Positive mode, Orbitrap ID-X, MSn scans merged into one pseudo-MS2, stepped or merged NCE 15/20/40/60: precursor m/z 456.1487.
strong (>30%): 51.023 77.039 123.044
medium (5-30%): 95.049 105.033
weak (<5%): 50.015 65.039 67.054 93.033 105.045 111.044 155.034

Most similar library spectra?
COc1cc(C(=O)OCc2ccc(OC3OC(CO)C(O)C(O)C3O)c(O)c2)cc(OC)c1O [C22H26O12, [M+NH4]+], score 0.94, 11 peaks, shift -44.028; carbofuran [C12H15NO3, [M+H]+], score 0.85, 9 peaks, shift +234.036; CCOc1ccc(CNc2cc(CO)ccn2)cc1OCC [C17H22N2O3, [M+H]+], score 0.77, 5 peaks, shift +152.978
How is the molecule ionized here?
[M+NH4]+
Formula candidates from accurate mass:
C11H21F3N6O7S (+1.0 ppm), C22H16F2N4O4 (+2.1 ppm), C21H21ClF2N2O4 (-2.1 ppm), C20H22O11 (-3.1 ppm), C20H13F3N8O (-3.6 ppm); 141 CHNOPSFCl formulas within 5 ppm
Which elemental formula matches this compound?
C20H22O11
Any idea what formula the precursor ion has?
C20H26NO11+
Major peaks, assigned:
123.044 C7H7O2+, 105.033 C7H5O+, 95.049 C6H7O+, 77.039 C6H5+, 51.023 C4H3+
Groups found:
ester, phenol, alcohol, glycoside, benzene ring
Structure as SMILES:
O=C(OCc1ccc(OC2OC(CO)C(O)C(O)C2O)c(O)c1)c1ccc(O)c(O)c1
What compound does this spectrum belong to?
Oreganol
